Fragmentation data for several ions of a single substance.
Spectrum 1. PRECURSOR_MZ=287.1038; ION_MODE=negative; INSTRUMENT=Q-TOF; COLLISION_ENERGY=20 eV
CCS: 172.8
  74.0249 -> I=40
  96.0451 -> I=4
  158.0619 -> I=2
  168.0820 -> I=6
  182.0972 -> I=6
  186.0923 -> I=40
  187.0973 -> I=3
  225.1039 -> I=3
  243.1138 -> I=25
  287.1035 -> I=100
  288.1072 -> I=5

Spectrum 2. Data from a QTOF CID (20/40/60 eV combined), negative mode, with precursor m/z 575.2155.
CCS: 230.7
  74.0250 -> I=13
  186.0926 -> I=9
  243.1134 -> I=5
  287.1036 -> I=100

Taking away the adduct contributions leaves 288.1111 from 287.1038 as [M-H]-, 288.1114 from 575.2155 as [2M-H]-.
Assigned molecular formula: C15H16N2O4
Peak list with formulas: from the [2M-H]- precursor, 287.1036 C15H15N2O4-, 243.1134 C14H15N2O2-, 186.0926 C12H12NO-, 74.0250 C2H4NO2-
SMILES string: Cc1nc(CCC(=O)NCC(=O)O)oc1-c1ccccc1
Name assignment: 2-[3-(4-methyl-5-phenyl-1,3-oxazol-2-yl)propanamido]acetic acid
